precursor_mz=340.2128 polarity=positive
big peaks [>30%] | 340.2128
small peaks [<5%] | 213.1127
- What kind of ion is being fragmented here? [M+H]+
- Molecule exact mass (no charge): 339.2059
- Possible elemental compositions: C19H25N5O (-1.1 ppm), C11H27ClFN9 (-2.0 ppm), C18H29NO5 (+2.8 ppm), C16H31F2NO2S (+3.4 ppm); 10 CHNOPSFCl formulas within 5 ppm
- Elemental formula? C19H25N5O
- Identify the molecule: 3-(3-METHYLPIPERIDINE-1-CARBONYL)-1-{PYRIDO[2,3-B]PYRAZIN-7-YL}PIPERIDINE
- Structure, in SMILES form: CC1CCCN(C(=O)C2CCCN(c3cnc4nccnc4c3)C2)C1
- Which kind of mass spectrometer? Orbitrap ID-X
- Energy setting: 20% (normalized)
